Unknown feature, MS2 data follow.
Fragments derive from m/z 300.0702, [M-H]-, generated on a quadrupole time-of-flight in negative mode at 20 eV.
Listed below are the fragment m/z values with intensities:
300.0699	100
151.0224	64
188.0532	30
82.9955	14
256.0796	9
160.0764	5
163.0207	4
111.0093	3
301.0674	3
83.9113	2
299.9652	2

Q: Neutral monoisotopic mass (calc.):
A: 301.0773
Q: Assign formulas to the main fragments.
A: 188.0532 C11H10NS-; 151.0224 C8H7OS-; 82.9955 C4H3S-
Q: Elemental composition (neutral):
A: C16H15NO3S
Q: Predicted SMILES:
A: O=C(O)C1CC1C(=O)N(Cc1ccsc1)c1ccccc1
